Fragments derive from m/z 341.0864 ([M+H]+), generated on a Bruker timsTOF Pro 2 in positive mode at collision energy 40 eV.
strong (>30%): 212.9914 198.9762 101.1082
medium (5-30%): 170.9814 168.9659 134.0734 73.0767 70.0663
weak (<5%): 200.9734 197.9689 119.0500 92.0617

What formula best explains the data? C15H21BrN2O2
Can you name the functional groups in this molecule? amide; methoxy; secondary amine; benzene ring; pyrrolidine; aryl bromide
Deduced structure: COc1ccc(Br)cc1CCC(=O)N(C)C1CCNC1
